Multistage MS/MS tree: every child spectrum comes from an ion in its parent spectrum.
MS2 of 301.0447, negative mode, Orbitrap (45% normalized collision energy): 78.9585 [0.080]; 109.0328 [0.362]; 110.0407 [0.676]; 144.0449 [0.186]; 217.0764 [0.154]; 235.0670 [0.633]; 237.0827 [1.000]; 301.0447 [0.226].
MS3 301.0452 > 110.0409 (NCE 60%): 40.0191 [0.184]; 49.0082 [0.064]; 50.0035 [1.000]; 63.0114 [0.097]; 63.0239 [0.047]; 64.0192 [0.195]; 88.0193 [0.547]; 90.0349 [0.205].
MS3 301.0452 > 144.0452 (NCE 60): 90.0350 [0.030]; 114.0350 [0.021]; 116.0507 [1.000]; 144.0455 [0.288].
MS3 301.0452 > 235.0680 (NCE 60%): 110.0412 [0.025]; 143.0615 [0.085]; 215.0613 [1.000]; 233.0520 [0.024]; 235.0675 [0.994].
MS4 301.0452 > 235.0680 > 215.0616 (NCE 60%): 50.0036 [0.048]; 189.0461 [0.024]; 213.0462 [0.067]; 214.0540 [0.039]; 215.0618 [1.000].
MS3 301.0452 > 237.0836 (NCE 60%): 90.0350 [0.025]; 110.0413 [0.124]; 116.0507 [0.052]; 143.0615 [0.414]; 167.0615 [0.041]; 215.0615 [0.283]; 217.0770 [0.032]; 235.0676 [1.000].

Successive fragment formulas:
C15H10FN2O2S- -(C9H5NO2S)-> C6H5FN-
{"adduct": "[M-H]-", "formula": "C15H11FN2O2S", "smiles": "c1c(F)cccc1NS(=O)(=O)c1ccc2ncccc2c1"}
